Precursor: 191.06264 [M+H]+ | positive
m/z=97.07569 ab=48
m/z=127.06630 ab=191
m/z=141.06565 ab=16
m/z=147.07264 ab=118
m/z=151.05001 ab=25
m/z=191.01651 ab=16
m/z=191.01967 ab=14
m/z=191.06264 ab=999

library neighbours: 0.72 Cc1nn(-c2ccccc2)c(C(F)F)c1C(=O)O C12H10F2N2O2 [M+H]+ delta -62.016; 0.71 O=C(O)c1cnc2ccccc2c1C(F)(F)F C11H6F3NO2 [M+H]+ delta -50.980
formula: C7H8F2N2O2
smiles: Cc1nn(C)c(C(F)F)c1C(=O)O
instrument: Orbitrap ID-X
collision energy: 20% (normalized)
